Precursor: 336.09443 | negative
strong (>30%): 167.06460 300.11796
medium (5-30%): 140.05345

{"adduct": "[M+Cl]-", "candidate_formulas": "C16H19N3OS (+0.5 ppm), C10H22Cl2FN5 (+4.6 ppm), C11H19F4N3S (+4.8 ppm); 14 CHNOPSFCl formulas within 5 ppm", "formula": "C16H19N3OS", "neutral_losses": "ClH (hydrogen chloride) to 300.11796", "rdbe": "9", "smiles": "Cc1ccc(NC(=O)Nc2nc3c(s2)CC(C)CC3)cc1", "instrument": "Orbitrap ID-X", "collision_energy": "NCE 15/20/60 merged"}
